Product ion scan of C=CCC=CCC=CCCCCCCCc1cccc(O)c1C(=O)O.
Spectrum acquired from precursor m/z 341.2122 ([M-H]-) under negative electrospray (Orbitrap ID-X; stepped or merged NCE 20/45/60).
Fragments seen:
106.0420	167
107.0499	53
119.0499	382
121.0292	88
133.0656	119
295.2051	47
297.2208	159
341.2101	999
